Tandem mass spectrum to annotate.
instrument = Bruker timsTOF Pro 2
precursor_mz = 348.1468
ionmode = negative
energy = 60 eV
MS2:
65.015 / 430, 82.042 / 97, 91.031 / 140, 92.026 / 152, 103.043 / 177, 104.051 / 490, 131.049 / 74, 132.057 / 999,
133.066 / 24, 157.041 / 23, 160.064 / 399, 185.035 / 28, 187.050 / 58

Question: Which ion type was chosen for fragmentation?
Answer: [M-H]-
Question: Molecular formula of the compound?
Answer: C19H19N5O2
Question: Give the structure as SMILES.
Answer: CCN1C(=O)CCc2cc(NC(=O)c3cn4nccc4nc3C)ccc21
